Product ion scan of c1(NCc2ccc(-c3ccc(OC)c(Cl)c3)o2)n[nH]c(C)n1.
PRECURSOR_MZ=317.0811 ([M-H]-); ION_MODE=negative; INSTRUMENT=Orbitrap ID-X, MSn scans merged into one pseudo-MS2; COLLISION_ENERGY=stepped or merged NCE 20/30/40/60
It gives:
	317.0804   999 C15H14ClN4O2-
	183.0214   232
	175.0624   890 C8H7N4O-
	167.9983   246
	153.9818   165
	125.9875   257
	97.0518   101 C3H5N4-
	96.0439   642 C3H4N4-
	41.0144   92
	41.0031   76
